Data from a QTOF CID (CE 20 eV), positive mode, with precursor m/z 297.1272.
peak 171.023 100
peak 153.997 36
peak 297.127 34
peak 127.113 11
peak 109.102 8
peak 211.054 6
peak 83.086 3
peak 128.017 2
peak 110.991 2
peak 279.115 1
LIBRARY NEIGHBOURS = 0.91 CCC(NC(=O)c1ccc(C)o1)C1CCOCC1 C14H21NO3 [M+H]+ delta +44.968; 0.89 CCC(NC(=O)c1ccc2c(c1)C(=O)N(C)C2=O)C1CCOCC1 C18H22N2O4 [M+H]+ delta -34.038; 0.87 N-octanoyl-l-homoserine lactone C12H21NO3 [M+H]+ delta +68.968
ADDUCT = [M+H]+
NEUTRAL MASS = 296.1195
FORMULA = C14H20N2O3S
FRAGMENTS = 153.997 C6H4NO2S+, 127.113 C8H15O+, 109.102 C8H13+
GROUPS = amide, thiophene
SMILES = CCC(NC(=O)c1ccc(C(N)=O)s1)C1CCOCC1
